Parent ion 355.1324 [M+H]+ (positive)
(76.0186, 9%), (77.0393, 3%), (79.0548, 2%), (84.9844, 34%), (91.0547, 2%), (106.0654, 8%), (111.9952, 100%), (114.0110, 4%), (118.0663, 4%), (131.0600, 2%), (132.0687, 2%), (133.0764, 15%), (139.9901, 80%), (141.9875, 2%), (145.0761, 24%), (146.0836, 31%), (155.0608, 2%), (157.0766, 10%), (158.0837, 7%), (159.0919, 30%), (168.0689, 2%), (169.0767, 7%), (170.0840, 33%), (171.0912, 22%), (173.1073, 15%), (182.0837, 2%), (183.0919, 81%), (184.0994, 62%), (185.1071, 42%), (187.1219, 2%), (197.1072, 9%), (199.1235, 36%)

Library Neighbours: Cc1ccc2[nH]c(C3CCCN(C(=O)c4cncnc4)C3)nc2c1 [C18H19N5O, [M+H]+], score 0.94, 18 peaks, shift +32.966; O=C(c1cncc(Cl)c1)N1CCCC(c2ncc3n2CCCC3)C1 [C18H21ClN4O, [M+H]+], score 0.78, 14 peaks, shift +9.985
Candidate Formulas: C19H19ClN4O (+1.1 ppm), C10H20F5N4O2P (+2.0 ppm), C17H15FN6O2 (+3.0 ppm), C13H24Cl2N4O3 (+7.3 ppm), C11H20F2N6O3S (-9.7 ppm); 91 CHNOPSFCl formulas within 10 ppm
Formula: C19H19ClN4O
Fragments: 183.0919 C12H11N2+; 139.9901 C6H3ClNO+; 111.9952 C5H3ClN+
Rdbe: 12
Smiles: Cc1ccc2[nH]c(C3CCCN(C(=O)c4ccncc4Cl)C3)nc2c1
Instrument: Bruker timsTOF Pro 2
Collision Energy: 60 eV
Ccs: 181.3
